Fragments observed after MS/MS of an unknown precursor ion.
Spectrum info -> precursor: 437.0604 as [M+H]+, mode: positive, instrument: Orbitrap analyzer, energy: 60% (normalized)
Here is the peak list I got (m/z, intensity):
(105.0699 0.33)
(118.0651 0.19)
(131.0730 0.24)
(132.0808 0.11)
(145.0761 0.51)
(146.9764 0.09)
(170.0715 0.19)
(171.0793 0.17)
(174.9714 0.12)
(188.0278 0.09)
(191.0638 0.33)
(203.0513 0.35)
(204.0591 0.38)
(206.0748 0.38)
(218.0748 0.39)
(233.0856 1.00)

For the [M+H]+ case the neutral comes to 437.0604 - 1.0073 = 436.0531 Da.
Note: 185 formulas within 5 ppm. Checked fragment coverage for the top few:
C13H15F2N6O5PS +0.2 ppm, 100%
C10H20Cl2FN8O2PS +0.6 ppm, 100%
C12H18Cl2N10S2 -0.7 ppm, 100%
C14H14F6N2O5S +0.8 ppm, 100%
C19H18Cl2N4O2S +0.9 ppm, 100%
Fragment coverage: C19H18Cl2N4O2S equals C12H18Cl2N10S2. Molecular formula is C19H18Cl2N4O2S (+0.9 ppm, RDBE 12).
Assign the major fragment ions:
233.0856 C11H13N4S+, loss of C8H6Cl2O2
218.0748 C11H12N3S+, loss of C8H7Cl2NO2
206.0748 C10H12N3S+, loss of C9H7Cl2NO2
204.0591 C10H10N3S+, loss of C9H9Cl2NO2
174.9714 C7H5Cl2O+, loss of C12H14N4OS
171.0793 C10H9N3+, loss of C9H10Cl2NO2S
170.0715 C10H8N3+, loss of C9H11Cl2NO2S
Proposed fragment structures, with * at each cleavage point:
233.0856 *NCc1nnc(SC)n1-c1cccc(C)c1
218.0748 *Cc1nnc(SC)n1-c1cccc(C)c1
206.0748 *c1nnc(SC)n1-c1cccc(C)c1
204.0591 *c1nnc(SC)n1-c1cccc(C)c1
Annotation: CSc1nnc(CNC(=O)COc2ccc(Cl)cc2Cl)n1-c1cccc(C)c1, C19H18Cl2N4O2S
